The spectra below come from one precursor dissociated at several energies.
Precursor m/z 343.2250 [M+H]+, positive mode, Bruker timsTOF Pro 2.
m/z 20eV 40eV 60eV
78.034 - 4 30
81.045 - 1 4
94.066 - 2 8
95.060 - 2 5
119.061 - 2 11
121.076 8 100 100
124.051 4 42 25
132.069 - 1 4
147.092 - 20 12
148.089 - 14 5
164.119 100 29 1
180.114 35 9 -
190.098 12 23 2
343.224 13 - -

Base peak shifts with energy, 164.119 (C9H14N3+) first, then 121.076 (C7H9N2+) at the top of the ramp.
{"formula": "C18H26N6O", "smiles": "CCC(C)n1ncc(NC(=O)N2CCN(c3ccccn3)CC2)c1C"}
